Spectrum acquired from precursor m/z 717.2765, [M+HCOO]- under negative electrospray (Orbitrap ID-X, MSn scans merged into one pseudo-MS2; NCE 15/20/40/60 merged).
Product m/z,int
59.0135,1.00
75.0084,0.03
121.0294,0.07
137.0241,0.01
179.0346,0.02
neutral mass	672.2782
formula	C35H44O13
precursor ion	C36H45O15-
fragments	121.0294 C7H5O2-; 75.0084 C2H3O3-; 59.0135 C2H3O2-
class	Diterpenoids
np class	Terpenoids / Diterpenoids / Segetane diterpenoids
groups	ester, ketone, alcohol, benzene ring
smiles	CC(=O)OC1C2(O)CC(C)C(OC(=O)c3ccccc3)C2C(OC(=O)CO)C2(OC(C)=O)CC3C(=O)C(C)(C)CC3C1(C)C2OC(C)=O
main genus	Euphorbia
